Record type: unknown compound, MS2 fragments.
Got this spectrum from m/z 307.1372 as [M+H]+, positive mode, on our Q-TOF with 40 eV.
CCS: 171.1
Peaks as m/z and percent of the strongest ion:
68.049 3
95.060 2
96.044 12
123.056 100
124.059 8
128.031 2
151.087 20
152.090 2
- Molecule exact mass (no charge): 306.1292
- Best-matching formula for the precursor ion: C15H17F2N4O+
- Annotate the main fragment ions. 151.087 C8H11N2O+; 123.056 C6H7N2O+
- What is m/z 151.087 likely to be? C8H11N2O+
- Name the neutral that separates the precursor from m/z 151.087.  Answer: C7H6F2N2
- Formula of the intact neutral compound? C15H16F2N4O
- How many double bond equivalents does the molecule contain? 9
- Structural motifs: tertiary amine; pyridine; pyrimidine; aryl fluoride
- Structure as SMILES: CCOc1ncnc2c1CN(Cc1cc(F)ncc1F)CC2
